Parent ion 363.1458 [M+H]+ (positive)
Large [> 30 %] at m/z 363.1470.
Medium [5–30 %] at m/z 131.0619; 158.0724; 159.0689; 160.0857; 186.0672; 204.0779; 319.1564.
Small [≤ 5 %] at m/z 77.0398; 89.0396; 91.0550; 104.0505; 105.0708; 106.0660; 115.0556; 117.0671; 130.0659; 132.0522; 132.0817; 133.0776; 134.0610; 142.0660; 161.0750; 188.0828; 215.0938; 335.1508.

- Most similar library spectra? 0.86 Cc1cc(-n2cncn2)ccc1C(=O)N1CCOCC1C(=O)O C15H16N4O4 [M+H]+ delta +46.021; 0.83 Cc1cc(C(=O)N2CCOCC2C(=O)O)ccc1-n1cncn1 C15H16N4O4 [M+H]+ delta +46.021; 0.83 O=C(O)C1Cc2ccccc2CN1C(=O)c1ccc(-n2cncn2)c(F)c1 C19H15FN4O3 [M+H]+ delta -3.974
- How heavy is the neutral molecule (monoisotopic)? 362.1379
- Neutral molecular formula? C20H18N4O3
- Give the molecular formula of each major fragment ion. 335.1508 C19H19N4O2+; 319.1564 C19H19N4O+; 215.0938 C11H11N4O+; 186.0672 C10H8N3O+; 159.0689 C8H7N4+; 158.0724 C9H8N3+; 142.0660 C10H8N+; 104.0505 C7H6N+
- Sum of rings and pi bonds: 14
- Any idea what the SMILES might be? Cc1cc(-n2cncn2)ccc1C(=O)N1Cc2ccccc2CC1C(=O)O
- Instrument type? Bruker timsTOF Pro 2
- Energy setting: stepped 20/40/60 eV
- CCS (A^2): 198.4
